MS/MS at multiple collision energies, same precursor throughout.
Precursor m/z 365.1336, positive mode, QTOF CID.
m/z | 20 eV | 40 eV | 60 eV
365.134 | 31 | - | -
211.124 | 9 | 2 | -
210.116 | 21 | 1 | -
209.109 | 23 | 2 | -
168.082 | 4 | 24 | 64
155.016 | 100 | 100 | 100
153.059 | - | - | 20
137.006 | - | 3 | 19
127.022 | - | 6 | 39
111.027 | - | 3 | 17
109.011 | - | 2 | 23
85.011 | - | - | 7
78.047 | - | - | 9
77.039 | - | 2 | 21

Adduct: [M+H]+
Formula: C18H21FN2O3S
Name: 4-{[4-(4-fluoro-3-methoxyphenyl)piperazin-1-yl]methyl}-5-methylthiophene-2-carboxylic acid
Smiles: COc1cc(N2CCN(Cc3cc(C(=O)O)sc3C)CC2)ccc1F
